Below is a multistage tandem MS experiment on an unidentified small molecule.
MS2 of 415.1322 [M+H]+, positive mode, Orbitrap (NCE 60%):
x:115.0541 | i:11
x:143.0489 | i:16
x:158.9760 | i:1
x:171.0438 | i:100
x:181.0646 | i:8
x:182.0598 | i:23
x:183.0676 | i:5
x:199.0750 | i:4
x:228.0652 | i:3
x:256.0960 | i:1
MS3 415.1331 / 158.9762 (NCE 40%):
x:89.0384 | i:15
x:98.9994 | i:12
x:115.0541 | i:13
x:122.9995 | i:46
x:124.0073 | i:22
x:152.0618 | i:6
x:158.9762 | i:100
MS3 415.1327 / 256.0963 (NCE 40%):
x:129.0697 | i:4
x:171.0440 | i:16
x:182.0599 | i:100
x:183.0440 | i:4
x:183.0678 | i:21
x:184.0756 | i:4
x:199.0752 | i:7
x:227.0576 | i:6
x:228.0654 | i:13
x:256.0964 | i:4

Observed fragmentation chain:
C21H23N2O5S+, minus C6H9NO2S gives C15H14NO3+
formula	C21H22N2O5S
smiles	CCOc1ccc2ccccc2c1C(=O)NC1C(=O)N2C1SC(C)(C)C2C(=O)O
name	nafcillin
